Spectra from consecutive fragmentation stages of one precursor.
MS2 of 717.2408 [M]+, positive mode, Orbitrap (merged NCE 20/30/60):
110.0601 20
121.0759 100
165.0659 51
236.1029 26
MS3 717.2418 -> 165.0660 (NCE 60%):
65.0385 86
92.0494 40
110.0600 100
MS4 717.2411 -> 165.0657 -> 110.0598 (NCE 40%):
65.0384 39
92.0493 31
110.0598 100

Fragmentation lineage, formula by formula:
C35H35F2N8O5S+ -(C27H26F2N6O3S)-> C8H9N2O2+ -(C2HNO)-> C6H8NO+
Formula	C35H35F2N8O5S+
Class	Carboxylic acids and derivatives / Amino acids, peptides, and analogues
Smiles	CNCC(=O)OCc1cccnc1N(C)C(=O)OC(C)[n+]1cnn(CC(O)(c2cc(F)ccc2F)C(C)c2nc(-c3ccc(C#N)cc3)cs2)c1
Name	Isavuconazonium
